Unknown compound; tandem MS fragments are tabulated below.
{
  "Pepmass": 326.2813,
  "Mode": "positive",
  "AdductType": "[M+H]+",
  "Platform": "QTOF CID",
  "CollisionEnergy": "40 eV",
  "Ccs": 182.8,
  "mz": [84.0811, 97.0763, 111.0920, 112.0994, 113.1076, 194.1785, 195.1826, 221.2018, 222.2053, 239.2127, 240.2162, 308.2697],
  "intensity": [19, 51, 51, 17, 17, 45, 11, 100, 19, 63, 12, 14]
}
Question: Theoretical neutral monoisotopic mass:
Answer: 325.2729
Question: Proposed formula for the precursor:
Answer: C18H36N3O2+
Question: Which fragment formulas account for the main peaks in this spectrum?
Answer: 239.2127 C14H27N2O+; 221.2018 C14H25N2+; 111.0920 C6H11N2+
Question: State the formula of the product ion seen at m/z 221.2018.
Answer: C14H25N2+
Question: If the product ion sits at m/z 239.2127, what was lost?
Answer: C4H9NO
Question: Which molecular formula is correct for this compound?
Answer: C18H35N3O2
Question: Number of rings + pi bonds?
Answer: 3
Question: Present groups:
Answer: amide; alcohol; tertiary amine; piperazine
Question: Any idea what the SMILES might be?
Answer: CC1CCC(O)(CN2CCN(C(C)C(=O)NC(C)C)CC2)CC1
